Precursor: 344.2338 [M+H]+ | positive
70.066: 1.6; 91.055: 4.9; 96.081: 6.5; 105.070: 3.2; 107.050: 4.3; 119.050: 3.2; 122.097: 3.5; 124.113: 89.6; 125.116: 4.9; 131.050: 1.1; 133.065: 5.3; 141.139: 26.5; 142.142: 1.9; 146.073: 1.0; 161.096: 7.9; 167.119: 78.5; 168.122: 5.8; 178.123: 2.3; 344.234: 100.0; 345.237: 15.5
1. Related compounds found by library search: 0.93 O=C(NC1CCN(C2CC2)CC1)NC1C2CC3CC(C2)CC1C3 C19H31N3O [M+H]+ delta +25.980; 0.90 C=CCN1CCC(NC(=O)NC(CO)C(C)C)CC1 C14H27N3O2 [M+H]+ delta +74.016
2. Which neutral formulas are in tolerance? C20H29N3O2 (+1.6 ppm), C17H33ClF3N (+3.4 ppm), C17H30F5N (-9.7 ppm); 21 CHNOPSFCl formulas within 10 ppm
3. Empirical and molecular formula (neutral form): C20H29N3O2
4. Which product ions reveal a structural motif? 91.055 = benzyl/tropylium
5. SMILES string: O=C(NCc1ccccc1OC1CCC1)NC1CCN2CCCC2C1
6. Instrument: Bruker timsTOF Pro 2
7. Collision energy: stepped 20/40/60 eV
8. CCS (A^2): 184.3
